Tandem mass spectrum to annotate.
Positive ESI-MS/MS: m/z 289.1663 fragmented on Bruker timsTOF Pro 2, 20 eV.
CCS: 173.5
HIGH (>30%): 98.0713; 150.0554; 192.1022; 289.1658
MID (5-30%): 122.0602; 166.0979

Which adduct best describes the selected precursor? [M+H]+
Which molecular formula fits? C15H20N4O2
Functional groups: amide, methoxy, benzene ring
In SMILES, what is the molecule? COc1ccc(NC(=O)CC(C)n2nc(C)nc2C)cc1
